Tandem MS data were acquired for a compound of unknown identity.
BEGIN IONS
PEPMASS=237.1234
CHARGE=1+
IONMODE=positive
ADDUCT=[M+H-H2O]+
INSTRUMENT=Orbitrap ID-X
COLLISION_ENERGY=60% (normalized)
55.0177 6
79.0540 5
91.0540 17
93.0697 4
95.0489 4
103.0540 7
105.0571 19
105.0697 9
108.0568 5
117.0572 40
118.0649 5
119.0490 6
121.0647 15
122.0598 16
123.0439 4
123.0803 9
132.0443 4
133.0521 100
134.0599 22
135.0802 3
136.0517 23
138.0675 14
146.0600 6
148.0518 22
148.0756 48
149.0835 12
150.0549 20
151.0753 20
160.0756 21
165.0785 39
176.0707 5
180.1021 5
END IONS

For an [M+H-H2O]+ ion, the uncharged species has mass 237.1234 + 17.0033 = 254.1267 Da.
5 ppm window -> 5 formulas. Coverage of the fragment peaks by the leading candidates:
C12H18N2O4 +0.1 ppm, 100%
C10H20F2N2OS +1.0 ppm, 2%
C7H19ClN6O2 +3.5 ppm, 21%
C9H19FN2O5 -4.4 ppm, 1%
Unlike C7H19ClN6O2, C12H18N2O4 can explain m/z 117.0572, namely as C8H7N+.
Most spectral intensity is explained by C12H18N2O4; it sits at +0.1 ppm with RDBE 5.
Going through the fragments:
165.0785 C9H11NO2+, loss of C3H6NO
160.0756 C10H10NO+, loss of C2H7NO2
150.0549 C8H8NO2+, loss of C4H9NO
148.0756 C9H10NO+, loss of C3H7NO2
148.0518 C9H8O2+, loss of C3H9N2O
136.0517 C8H8O2+, loss of C4H9N2O
134.0599 C8H8NO+, loss of C4H9NO2
133.0521 C8H7NO+, loss of C4H10NO2
117.0572 C8H7N+, loss of C4H10NO3
Which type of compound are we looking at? Benzenoids > Benzene and substituted derivatives > Methoxybenzenes
Identification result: midodrine (C12H18N2O4) with SMILES NCC(=O)NCC(O)c1cc(OC)ccc1OC.
